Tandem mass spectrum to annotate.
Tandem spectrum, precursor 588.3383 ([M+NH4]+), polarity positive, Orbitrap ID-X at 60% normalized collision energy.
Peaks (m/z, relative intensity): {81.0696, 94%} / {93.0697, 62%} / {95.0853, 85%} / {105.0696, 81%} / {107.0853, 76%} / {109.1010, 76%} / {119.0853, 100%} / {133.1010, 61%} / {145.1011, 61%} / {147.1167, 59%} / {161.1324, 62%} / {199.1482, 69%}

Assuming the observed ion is [M+NH4]+, M is 588.3383 - 18.0338 = 570.3045 Da.
There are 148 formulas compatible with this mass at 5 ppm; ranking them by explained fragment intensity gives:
C30H50O6S2 -0.7 ppm, 100%
C29H46O11 +0.8 ppm, 100%
C33H44ClF5 -1.2 ppm, 100%
Tied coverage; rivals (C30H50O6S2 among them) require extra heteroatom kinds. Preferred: C29H46O11, +0.8 ppm, RDBE 7.
Fragment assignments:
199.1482 C15H19+, loss of C14H31NO11
119.0853 C9H11+, loss of C20H39NO11
109.1010 C8H13+, loss of C21H37NO11
107.0853 C8H11+, loss of C21H39NO11
105.0696 C8H9+, loss of C21H41NO11
95.0853 C7H11+, loss of C22H39NO11
81.0696 C6H9+, loss of C23H41NO11
These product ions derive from C=C1C(OC2OC(CO)C(O)C(O)C2O)CC2C(C)(C)C(O)CCC2(C)C1CCC(C)=CCOC(=O)CC(=O)O, molecular formula C29H46O11.
